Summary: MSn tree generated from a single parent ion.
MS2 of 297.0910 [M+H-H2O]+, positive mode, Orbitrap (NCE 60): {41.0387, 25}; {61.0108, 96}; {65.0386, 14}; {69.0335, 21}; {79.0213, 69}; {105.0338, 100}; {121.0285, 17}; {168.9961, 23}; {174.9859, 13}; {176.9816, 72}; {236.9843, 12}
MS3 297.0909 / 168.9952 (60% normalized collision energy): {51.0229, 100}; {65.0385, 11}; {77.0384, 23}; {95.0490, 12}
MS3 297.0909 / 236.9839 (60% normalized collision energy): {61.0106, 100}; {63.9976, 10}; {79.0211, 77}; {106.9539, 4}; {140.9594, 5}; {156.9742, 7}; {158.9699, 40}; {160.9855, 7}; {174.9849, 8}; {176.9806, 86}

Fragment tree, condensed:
C13H17N2O4S+, minus C6H12N2O gives C7H5O3S+
FORMULA: C13H18N2O5S
SMILES: CC(CNC(=O)c1cccc(S(=O)(=O)N(C)C)c1)C(=O)O
